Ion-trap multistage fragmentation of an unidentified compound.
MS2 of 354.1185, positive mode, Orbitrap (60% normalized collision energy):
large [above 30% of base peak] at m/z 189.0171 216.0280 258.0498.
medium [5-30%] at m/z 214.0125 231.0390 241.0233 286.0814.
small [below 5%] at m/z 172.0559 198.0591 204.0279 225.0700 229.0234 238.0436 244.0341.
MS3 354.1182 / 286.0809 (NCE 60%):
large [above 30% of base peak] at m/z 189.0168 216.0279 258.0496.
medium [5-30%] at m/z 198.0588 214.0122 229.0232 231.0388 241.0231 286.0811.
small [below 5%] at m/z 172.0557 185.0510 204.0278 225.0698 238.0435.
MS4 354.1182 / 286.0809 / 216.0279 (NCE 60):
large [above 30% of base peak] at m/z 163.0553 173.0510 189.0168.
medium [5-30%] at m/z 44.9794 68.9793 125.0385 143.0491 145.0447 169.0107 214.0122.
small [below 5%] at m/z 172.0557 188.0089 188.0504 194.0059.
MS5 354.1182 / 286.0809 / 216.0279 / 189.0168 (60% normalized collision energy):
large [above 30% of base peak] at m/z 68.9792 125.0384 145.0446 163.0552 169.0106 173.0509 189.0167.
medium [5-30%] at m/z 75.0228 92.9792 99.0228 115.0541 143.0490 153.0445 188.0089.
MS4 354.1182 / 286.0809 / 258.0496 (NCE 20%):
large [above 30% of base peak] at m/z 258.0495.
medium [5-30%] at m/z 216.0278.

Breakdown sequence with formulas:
C18H17FN5S+, minus C3H4N2 gives C15H13FN3S+, minus C2H4 gives C13H9FN3S+
Which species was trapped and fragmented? [M+H]+
Molecular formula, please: C18H16FN5S
Can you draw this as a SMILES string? Fc1ccc(-c2csc3ncnc(NCCCn4ccnc4)c23)cc1
